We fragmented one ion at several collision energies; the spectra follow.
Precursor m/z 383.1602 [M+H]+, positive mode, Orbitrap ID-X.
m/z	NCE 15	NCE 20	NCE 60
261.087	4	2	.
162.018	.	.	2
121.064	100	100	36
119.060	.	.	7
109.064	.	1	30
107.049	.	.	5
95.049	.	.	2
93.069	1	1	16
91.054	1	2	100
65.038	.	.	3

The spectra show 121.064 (C8H9O+) as the strongest signal at low energy, with 91.054 (C7H7+) taking its place at high energy.
Elemental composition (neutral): C21H22N2O5
What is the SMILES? COc1ccccc1CN(CC1CCCO1)C(=O)c1cccc2[nH]c(=O)oc12
